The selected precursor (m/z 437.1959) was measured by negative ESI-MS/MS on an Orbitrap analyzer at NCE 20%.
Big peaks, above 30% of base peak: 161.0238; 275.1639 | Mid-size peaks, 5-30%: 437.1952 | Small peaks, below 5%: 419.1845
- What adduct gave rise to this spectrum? [M-H]-
- Possible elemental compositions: C26H30O6 (-2.4 ppm), C24H30ClF3N2 (-4.1 ppm), C11H32ClFN10O3S (-4.6 ppm); 73 CHNOPSFCl formulas within 5 ppm
- What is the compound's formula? C26H30O6
- Chemotaxonomic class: Phenylpropanoids and polyketides > Flavonoids > Flavans
- Which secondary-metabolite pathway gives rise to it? Shikimates and Phenylpropanoids; Flavonoids
- What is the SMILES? C=C(C)C(CC=C(C)C)Cc1c(O)cc(OC)c2c1OC(c1ccc(O)cc1O)CC2=O
- Record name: Kurarinone
- Has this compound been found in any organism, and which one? Sophora flavescens, Megaselia flavescens, Sophora alopecuroides
